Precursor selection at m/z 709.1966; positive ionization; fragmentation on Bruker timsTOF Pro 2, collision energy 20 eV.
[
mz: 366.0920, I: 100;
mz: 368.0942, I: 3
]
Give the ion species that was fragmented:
[2M+Na]+
What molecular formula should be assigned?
C16H16F3NO4
